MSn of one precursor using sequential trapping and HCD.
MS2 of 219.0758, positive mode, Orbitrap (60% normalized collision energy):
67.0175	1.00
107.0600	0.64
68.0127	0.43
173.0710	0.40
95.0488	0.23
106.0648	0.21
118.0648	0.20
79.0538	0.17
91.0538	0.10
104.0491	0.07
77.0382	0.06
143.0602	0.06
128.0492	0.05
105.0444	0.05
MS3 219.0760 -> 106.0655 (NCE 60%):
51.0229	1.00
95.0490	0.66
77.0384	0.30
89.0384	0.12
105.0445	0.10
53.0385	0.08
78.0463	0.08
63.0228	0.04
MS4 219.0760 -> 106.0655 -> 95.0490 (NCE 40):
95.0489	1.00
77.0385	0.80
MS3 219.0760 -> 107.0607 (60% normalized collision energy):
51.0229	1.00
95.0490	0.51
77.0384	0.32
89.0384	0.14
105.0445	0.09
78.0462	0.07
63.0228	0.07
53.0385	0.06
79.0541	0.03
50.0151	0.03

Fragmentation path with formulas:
C11H11N2O3+ -(C4H3NO3)-> C7H8N+
Name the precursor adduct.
[M+H]+
Top-ranked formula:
C11H10N2O3
Translate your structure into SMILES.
O=C(O)CC1=NN(c2ccccc2)C(=O)C1
